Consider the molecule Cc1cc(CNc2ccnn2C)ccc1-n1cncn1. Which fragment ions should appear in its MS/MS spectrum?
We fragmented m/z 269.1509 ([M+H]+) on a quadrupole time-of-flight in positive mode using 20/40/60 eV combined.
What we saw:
s (> 30 %): m/z 118.0657, 172.0876, 269.1519
m (5–30 %): m/z 91.0546, 117.0579, 145.0768
w (≤ 5 %): m/z 116.0501, 200.1194
